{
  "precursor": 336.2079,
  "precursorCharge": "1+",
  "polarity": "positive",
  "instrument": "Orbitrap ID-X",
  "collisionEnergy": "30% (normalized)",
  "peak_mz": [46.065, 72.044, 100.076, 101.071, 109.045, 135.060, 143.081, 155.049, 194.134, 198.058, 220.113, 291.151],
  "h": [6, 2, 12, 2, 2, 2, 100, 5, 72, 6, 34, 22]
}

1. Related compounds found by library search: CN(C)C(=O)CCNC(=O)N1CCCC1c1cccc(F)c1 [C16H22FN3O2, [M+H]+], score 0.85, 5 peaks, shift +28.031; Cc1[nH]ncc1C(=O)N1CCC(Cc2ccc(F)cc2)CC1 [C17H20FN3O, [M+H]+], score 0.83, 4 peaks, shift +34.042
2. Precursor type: [M+H]+
3. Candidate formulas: C8H24F3N9O2 (+0.4 ppm), C18H26FN3O2 (-0.8 ppm), C20H30ClNO (-2.9 ppm), C11H23F2N9O (+3.8 ppm), C13H29N5O3S (+4.5 ppm); 11 CHNOPSFCl formulas within 5 ppm
4. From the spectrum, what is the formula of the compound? C18H26FN3O2
5. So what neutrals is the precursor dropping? C2H7N (dimethylamine or ethylamine) to 291.151
6. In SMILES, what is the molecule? CN(C)C(=O)CCNC(=O)N1CCC(Cc2cccc(F)c2)CC1
